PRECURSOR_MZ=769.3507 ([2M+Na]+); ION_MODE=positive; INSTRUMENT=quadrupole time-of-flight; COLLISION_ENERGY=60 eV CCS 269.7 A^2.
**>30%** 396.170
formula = C20H24FN3O3
